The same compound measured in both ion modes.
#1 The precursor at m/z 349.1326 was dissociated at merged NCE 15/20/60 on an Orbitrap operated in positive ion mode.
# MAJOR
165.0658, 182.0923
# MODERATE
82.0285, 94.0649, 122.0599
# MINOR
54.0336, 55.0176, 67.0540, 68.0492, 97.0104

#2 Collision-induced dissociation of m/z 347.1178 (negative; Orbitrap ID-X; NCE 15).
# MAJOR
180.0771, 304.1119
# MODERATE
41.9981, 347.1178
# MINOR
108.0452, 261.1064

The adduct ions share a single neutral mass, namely 348.1253 from 349.1326 as [M+H]+; 348.1251 from 347.1178 as [M-H]-.
{"formula": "C16H20N4O3S", "fragments": "from the [M+H]+ precursor, 182.0923 C8H12N3O2+, 165.0658 C8H9N2O2+, 82.0285 C4H4NO+", "smiles": "C(c1ccsc1)C(C)NC(=O)NCc1cn(C2CC2)c(=O)[nH]c1=O"}
